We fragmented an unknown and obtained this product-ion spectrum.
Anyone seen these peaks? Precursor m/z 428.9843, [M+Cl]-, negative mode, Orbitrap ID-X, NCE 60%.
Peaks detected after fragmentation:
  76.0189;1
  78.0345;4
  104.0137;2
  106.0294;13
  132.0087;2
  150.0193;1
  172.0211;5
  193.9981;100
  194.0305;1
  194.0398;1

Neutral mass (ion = [M+Cl]-): 428.9843 - 34.9694 = 394.0149 Da.
Mass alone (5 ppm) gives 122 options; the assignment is C15H8ClF5N2O3, error +1.4 ppm, RDBE 10.
Top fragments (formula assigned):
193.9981 C7H4ClF3N-, loss of C8H4ClF2NO3
172.0211 C7H4F2NO2-, loss of C8H4Cl2F3NO
106.0294 C6H4NO-, loss of C9H4Cl2F5NO2
78.0345 C5H4N-, loss of C10H4Cl2F5NO3
Bond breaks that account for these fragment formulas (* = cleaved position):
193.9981 *Nc1ccc(Cl)c(C(F)(F)F)c1
172.0211 *Nc1ccc2c(c1)OC(F)(F)O2
Solution: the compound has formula C15H8ClF5N2O3 and SMILES O=C(Nc1ccc2c(c1)OC(F)(F)O2)Nc1ccc(Cl)c(C(F)(F)F)c1.
